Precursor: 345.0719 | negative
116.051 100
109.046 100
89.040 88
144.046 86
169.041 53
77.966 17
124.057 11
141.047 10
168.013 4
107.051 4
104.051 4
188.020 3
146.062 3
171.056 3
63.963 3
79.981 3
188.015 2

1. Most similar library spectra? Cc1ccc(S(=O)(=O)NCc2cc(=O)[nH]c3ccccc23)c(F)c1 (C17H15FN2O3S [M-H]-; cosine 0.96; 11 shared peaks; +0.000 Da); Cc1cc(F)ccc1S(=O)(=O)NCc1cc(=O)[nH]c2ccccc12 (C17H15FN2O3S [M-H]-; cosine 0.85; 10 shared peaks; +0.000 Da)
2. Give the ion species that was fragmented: [M-H]-
3. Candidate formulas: C17H15FN2O3S (+1.3 ppm), C14H19ClF4OS (+3.0 ppm), C10H19ClN2O9 (+3.7 ppm), C15H14F4N2OS (+8.3 ppm); 113 CHNOPSFCl formulas within 10 ppm
4. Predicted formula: C17H15FN2O3S
5. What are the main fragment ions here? 116.051 C8H6N-; 109.046 C7H6F-; 89.040 C7H5-
6. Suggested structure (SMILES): O=S(=O)(NCc1cc(=O)[nH]c2ccccc12)c1cc(C)ccc1F
7. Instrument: Bruker timsTOF Pro 2
8. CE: 60 eV
9. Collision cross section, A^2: 174.3
